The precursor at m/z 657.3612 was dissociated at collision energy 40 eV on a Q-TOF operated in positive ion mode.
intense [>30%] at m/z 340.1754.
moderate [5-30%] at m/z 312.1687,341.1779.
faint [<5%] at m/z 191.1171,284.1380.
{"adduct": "[2M+Na]+", "formula": "C16H23N5O2", "smiles": "CN1CCC2(CCN(C(=O)Cn3cc(C4CC4)nn3)CC2)C1=O"}
